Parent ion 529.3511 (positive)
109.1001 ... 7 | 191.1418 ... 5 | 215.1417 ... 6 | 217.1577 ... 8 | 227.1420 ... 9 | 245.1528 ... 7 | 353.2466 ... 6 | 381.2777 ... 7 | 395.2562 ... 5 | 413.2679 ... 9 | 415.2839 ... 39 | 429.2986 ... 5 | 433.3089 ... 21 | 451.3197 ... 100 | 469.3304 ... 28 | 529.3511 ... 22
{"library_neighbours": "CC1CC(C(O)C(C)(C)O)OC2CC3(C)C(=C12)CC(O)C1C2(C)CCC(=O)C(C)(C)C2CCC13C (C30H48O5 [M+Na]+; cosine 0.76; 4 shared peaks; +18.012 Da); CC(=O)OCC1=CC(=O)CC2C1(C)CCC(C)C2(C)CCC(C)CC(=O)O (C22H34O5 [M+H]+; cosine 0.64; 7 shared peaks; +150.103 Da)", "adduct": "[M+H]+", "neutral_mass": "528.3451", "candidate_formulas": "C27H49ClN4O4 (-0.8 ppm), C32H48O6 (-2.4 ppm), C25H54ClN2O5P (-3.9 ppm), C27H51F3O4S (-4.1 ppm), C33H44N4O2 (-4.9 ppm); 65 CHNOPSFCl formulas within 5 ppm", "formula": "C32H48O6", "class": "Lipids and lipid-like molecules > Prenol lipids", "name": "Alisol C monoacetate", "smiles": "CC(=O)OC(CC(C)C1=C2CC(O)C3C4(C)CCC(=O)C(C)(C)C4CCC3(C)C2(C)CC1=O)C1OC1(C)C", "main_family": "Alismataceae", "instrument": "Orbitrap ID-X", "collision_energy": "NCE 30"}
